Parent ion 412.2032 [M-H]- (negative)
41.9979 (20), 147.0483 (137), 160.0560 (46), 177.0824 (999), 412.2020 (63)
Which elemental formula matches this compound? C23H28FN3O3
Composition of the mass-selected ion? C23H27FN3O3-
MS2 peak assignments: 177.0824 C10H10FN2-; 160.0560 C10H7FN-; 147.0483 C9H6FN-
Anyone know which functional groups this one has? methoxy; urea; benzene ring; indole; aryl fluoride
Top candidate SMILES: COc1ccc(C(NC(=O)NCCc2c[nH]c3ccc(F)cc23)C(C)C)cc1OC
Proper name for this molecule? 1-[1-(3,4-dimethoxyphenyl)-2-methylpropyl]-3-[2-(5-fluoro-1H-indol-3-yl)ethyl]urea
Which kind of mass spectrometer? Orbitrap ID-X, MSn scans merged into one pseudo-MS2
CE: merged NCE 20/30/40/60
